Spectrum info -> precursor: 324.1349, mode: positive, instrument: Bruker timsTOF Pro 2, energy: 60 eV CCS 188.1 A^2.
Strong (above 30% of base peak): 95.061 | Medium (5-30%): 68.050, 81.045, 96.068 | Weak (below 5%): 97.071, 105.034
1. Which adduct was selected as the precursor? [M+H]+
2. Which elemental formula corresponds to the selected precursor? C18H18N3O3+
3. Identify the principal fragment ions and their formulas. 96.068 C5H8N2+, 95.061 C5H7N2+, 81.045 C4H5N2+
4. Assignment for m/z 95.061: C5H7N2+
5. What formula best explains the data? C18H17N3O3
6. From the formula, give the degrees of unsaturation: 12
7. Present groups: ester, benzene ring, imidazole
8. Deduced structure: Cn1cncc1COC(=O)c1nc(-c2ccccc2)oc1C1CC1
